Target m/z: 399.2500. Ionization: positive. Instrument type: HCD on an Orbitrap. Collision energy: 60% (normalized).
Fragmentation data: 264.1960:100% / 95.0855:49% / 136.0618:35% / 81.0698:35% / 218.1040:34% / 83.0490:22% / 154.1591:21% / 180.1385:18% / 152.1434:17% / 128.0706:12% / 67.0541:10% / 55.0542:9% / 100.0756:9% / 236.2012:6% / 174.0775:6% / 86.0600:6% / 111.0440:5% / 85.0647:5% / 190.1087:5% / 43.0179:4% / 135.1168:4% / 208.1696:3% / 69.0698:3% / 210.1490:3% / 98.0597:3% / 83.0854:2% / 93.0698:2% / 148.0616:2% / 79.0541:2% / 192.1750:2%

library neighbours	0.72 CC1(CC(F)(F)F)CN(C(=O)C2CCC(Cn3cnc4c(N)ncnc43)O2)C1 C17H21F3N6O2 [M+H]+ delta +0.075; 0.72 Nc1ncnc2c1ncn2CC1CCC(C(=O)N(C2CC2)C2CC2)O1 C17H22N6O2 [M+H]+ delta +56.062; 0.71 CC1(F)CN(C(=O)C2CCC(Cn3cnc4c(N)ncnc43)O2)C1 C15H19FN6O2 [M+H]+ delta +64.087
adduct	[M+H]+
formula	C21H30N6O2
fragments	264.1960 C16H26NO2+; 218.1040 C10H12N5O+; 136.0618 C5H6N5+; 95.0855 C7H11+; 81.0698 C6H9+
groups	amide, piperidine, imidazole, pyrimidine
smiles	Nc1ncnc2c1ncn2CC1CCC(C(=O)N2CCCC3(CCCCC3)C2)O1
